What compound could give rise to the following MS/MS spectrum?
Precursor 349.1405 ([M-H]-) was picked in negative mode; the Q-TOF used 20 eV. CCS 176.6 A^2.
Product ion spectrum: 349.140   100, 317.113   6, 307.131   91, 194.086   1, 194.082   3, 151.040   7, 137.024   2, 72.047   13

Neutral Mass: 350.1478
Precursor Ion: C17H21N2O6-
Fragments: 317.113 C16H17N2O5-; 307.131 C15H19N2O5-; 151.040 C8H7O3-; 72.047 C3H6NO-
Neutral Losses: CH4O (methanol) to 317.113, C2H2O (ketene) to 307.131
Formula: C17H22N2O6
Rdbe: 8
Groups: carboxylic acid; amide; methoxy; benzene ring; morpholine
Smiles: COc1ccccc1C(=O)N1CCOC(CN(CC(=O)O)C(C)=O)C1
Name: 2-(N-{[4-(2-methoxybenzoyl)morpholin-2-yl]methyl}acetamido)acetic acid
